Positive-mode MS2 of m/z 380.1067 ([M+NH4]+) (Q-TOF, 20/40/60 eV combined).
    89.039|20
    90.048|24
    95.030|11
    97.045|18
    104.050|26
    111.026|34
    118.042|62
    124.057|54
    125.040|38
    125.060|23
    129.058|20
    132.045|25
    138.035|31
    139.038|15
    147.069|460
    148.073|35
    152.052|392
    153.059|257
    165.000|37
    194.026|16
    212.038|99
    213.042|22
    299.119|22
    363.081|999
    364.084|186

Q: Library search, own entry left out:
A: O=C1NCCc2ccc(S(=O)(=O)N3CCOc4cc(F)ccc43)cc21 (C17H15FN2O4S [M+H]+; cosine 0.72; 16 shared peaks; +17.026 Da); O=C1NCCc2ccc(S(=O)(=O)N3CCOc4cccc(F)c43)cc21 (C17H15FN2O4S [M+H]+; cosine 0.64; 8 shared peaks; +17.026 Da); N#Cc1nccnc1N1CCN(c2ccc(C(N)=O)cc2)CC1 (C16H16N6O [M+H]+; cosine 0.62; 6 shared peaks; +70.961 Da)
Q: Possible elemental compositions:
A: C13H20ClN4O2PS (-1.2 ppm), C17H15FN2O4S (-2.2 ppm), C13H8F6N6 (+3.9 ppm), C12H25Cl2N2O2PS (-6.3 ppm), C12H21F2O6PS (-9.9 ppm); 142 CHNOPSFCl formulas within 10 ppm
Q: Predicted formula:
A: C17H15FN2O4S
Q: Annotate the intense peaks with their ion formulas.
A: 363.081 C17H16FN2O4S+; 165.000 C8H5O2S+; 152.052 C8H7FNO+; 125.040 C7H6FO+; 124.057 C7H7FN+
Q: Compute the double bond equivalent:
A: 11
Q: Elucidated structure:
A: O=C1NCCc2ccc(S(=O)(=O)N3CCOc4ccc(F)cc43)cc21
